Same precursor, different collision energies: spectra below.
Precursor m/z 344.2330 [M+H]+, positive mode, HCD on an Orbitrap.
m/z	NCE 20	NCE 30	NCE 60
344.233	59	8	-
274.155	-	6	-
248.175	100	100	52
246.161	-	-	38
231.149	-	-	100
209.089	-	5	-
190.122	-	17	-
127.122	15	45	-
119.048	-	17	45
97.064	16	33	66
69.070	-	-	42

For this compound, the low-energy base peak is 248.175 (C14H22N3O+) and the high-energy base peak is 231.149 (C14H19N2O+).
fragments	248.175 C14H22N3O+; 246.161 C14H20N3O+; 231.149 C14H19N2O+; 190.122 C12H16NO+; 97.064 C6H9O+; 69.070 C5H9+
formula	C20H29N3O2
smiles	CC1(C)CC1C(=O)N1CCC(c2nccc(C3CCOCC3)n2)CC1
